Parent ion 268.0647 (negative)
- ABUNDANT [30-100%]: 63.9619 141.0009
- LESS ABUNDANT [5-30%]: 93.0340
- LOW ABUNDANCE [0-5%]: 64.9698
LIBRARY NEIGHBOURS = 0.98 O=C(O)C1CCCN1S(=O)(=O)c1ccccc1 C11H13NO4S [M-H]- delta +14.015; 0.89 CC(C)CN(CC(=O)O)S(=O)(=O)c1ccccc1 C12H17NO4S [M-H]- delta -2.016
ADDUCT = [M-H]-
FORMULA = C12H15NO4S
SMILES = c1ccccc1S(=O)(=O)N1CCCCC1C(=O)O
INSTRUMENT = Orbitrap ID-X
COLLISION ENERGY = NCE 60%
